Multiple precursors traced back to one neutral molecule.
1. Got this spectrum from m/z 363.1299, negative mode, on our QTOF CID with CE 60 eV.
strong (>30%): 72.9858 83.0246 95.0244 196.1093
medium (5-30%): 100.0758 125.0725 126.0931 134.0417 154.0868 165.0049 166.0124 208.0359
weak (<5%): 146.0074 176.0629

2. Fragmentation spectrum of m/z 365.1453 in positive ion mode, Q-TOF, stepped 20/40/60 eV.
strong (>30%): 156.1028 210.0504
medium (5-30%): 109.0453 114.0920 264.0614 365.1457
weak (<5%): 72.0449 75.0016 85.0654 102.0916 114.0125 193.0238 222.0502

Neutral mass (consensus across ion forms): 364.1372 from 363.1299 as [M-H]-, 364.1380 from 365.1453 as [M+H]+
1. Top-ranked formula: C17H21FN4O2S
2. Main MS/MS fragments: from the [M+H]+ precursor, 264.0614 C12H11FN3OS+; 210.0504 C9H9FN3S+; 156.1028 C8H14NO2+; 114.0920 C6H12NO+; 109.0453 C7H6F+
3. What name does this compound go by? N-[2-({5-[(3-fluorophenyl)methyl]-1,3,4-thiadiazol-2-yl}carbamoyl)ethyl]-2,2-dimethylpropanamide
4. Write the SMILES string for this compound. CC(C)(C)C(=O)NCCC(=O)Nc1nnc(Cc2cccc(F)c2)s1
